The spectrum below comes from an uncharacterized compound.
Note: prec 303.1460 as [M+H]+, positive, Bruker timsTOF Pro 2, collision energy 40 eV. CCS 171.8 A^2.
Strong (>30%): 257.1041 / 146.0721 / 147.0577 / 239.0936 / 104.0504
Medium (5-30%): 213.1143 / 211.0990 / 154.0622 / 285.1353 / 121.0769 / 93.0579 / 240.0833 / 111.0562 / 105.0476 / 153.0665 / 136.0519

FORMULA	C15H18N4O3
SMILES	CCOC(=O)c1cnc(NC(CO)c2ccccn2)nc1C
